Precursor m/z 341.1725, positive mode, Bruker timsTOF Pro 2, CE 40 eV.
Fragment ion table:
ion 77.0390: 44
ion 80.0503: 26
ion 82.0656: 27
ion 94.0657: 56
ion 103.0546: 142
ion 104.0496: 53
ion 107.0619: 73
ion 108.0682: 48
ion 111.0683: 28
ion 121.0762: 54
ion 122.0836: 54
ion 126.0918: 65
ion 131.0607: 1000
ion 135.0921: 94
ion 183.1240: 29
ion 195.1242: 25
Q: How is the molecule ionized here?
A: [M+H]+
Q: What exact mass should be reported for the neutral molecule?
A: 340.1648
Q: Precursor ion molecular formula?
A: C17H21N6O2+
Q: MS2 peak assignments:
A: 131.0607 C8H7N2+; 126.0918 C7H12NO+; 121.0762 C7H9N2+; 107.0619 C6H7N2+; 94.0657 C6H8N+
Q: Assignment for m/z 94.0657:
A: C6H8N+
Q: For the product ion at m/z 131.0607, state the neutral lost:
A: C9H14N4O2
Q: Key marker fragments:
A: 77.0390 = phenyl
Q: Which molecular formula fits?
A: C17H20N6O2
Q: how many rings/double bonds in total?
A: 11
Q: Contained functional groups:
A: amide, methoxy, benzene ring, pyrrolidine, pyrazole
Q: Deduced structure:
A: COC1CN(C(=O)Cn2ncc3ccccc32)CC1c1cn(C)nn1
